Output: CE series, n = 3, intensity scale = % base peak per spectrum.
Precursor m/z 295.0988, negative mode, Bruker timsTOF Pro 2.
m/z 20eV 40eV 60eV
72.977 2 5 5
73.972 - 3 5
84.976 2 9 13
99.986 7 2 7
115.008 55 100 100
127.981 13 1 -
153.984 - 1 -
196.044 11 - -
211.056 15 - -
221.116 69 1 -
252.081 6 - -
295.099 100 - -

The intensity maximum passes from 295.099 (C11H15N6O2S-) at low energy to 115.008 (C2H3N4S-) at high energy.
Question: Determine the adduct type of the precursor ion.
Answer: [M-H]-
Question: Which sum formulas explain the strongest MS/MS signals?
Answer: 211.056 C9H11N2O2S-; 196.044 C9H10NO2S-; 115.008 C2H3N4S-
Question: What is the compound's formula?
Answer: C11H16N6O2S
Question: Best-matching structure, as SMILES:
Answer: S(CC(=O)Nc1cc(C(C)(C)C)no1)c1nnnn1C
Question: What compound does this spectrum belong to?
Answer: N-(3-tert-butyl-1,2-oxazol-5-yl)-2-[(1-methyl-1H-1,2,3,4-tetrazol-5-yl)sulfanyl]acetamide
